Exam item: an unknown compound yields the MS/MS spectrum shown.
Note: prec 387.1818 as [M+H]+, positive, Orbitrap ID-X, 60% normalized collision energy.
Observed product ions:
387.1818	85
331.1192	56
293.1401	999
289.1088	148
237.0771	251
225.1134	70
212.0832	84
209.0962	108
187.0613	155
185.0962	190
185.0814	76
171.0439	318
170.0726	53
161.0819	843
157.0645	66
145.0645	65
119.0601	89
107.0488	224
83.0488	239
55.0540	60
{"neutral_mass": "386.1743", "precursor_ion": "C23H23N4O2+", "formula": "C23H22N4O2", "rdbe": "15", "smiles": "CC1(C)CC(=O)C2=C(C1)Nc1nc(-c3ccccc3)nn1C2c1cccc(O)c1"}
